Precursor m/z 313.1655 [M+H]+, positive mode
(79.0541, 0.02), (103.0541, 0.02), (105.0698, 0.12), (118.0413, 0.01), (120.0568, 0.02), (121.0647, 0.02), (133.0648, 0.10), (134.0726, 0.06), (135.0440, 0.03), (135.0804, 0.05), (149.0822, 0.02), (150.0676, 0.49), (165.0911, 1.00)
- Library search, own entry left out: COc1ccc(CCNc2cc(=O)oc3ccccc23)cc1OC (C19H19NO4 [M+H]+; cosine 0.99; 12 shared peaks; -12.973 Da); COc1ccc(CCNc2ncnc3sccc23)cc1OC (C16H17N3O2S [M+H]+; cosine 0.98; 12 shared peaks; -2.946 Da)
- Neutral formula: C17H20N4O2
- Which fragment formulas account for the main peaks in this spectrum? 165.0911 C10H13O2+; 150.0676 C9H10O2+; 105.0698 C8H9+
- double_bond_equivalents: 10
- Which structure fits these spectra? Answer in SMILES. COc1ccc(CCNc2nccn3nc(C)cc23)cc1OC
- Instrument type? Orbitrap ID-X
- CE: NCE 45
